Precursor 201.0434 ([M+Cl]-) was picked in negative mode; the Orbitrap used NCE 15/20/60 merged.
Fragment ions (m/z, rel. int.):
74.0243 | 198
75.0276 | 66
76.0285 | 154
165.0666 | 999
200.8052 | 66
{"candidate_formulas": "C8H10N2O2 (-1.4 ppm)", "formula": "C8H10N2O2", "fragments": "165.0666 C8H9N2O2-", "smiles": "O=C(O)C1CCn2cncc2C1"}
